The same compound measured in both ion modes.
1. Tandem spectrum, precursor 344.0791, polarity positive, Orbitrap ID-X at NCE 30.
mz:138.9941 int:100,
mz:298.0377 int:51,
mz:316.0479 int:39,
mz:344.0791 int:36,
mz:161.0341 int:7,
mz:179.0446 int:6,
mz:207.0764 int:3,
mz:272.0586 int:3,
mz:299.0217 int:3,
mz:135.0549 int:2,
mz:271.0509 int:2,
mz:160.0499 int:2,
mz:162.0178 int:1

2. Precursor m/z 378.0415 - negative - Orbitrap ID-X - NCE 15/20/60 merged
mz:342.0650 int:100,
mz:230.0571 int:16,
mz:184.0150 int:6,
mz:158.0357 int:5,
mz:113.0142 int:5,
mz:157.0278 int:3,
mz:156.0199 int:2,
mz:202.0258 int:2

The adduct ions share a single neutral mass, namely 343.0718 from 344.0791 as [M+H]+, 343.0721 from 378.0415 as [M+Cl]-.
Which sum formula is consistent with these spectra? C17H14ClN3O3. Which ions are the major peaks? from the [M+Cl]- precursor, 342.0650 C17H13ClN3O3-, 230.0571 C11H8N3O3-, 184.0150 C9H2N3O2-, 158.0357 C8H4N3O-, 113.0142 C7HN2-. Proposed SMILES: O=C(OCC)c1cnn2ccc(NC(=O)c3ccccc3Cl)cc12.
